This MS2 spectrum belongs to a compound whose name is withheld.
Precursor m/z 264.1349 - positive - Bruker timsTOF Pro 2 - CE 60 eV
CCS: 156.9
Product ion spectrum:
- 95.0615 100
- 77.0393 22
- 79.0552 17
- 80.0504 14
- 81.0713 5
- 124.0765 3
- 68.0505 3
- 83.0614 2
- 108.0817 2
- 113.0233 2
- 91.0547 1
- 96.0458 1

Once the [M+H]+ adduct is accounted for, M = 264.1349 - 1.0073 = 263.1276 Da.
Even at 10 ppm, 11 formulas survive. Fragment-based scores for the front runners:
C10H18FN3O4 -1.9 ppm, 99%
C13H17N3O3 +2.4 ppm, 100%
C11H19F2N3S +3.2 ppm, 97%
C7H18N7O2P +6.3 ppm, 100%
C11H14FN7 -7.0 ppm, 96%
Candidate C13H17N3O3 preferred (+2.4 ppm, RDBE 7); candidates such as C7H18N7O2P achieve the same coverage only with more heteroatom kinds.
Assign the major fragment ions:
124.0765 C7H10NO+, loss of C6H8N2O2
95.0615 C5H7N2+, loss of C8H11NO3
81.0713 C6H9+, loss of C7H9N3O3
80.0504 C5H6N+, loss of C8H12N2O3
79.0552 C6H7+, loss of C7H11N3O3
77.0393 C6H5+, loss of C7H13N3O3
68.0505 C4H6N+, loss of C9H12N2O3
Product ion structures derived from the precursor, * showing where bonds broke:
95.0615 *Cn1cc(C)cn1
This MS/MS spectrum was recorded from Cc1cnn(CC(=O)N2C3CCC2C(C(=O)O)C3)c1, which has the formula C13H17N3O3.
